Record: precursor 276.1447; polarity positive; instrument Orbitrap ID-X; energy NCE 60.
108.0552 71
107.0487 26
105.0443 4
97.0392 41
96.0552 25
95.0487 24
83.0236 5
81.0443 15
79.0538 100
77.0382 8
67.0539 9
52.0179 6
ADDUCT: [M+H]+
NEUTRAL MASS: 275.1382
CANDIDATE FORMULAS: C8H18ClN9 (+0.2 ppm), C13H25NOS2 (-1.2 ppm), C13H17N5O2 (-2.9 ppm); 6 CHNOPSFCl formulas within 5 ppm
FORMULA: C13H17N5O2
FRAGMENTS: 108.0552 C5H6N3+, 97.0392 C4H5N2O+, 96.0552 C4H6N3+, 95.0487 C6H7O+, 81.0443 C4H5N2+, 79.0538 C6H7+, 77.0382 C6H5+, 67.0539 C5H7+
RDBE: 8
SMILES: Cc1noc(C2CC(O)C(CNc3cnccn3)C2)n1
